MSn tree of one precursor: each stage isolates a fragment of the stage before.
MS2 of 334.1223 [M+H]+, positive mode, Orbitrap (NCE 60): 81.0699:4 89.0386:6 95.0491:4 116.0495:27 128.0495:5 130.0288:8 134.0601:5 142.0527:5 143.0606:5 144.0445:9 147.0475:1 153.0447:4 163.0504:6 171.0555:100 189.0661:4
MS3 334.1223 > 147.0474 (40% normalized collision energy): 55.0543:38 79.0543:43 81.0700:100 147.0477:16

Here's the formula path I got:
C16H20N3O3S+ -(C10H9N3O)-> C6H11O2S+
FORMULA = C16H19N3O3S
SMILES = O=C(NCC1CCCS(=O)(=O)C1)c1ccnn1-c1ccccc1
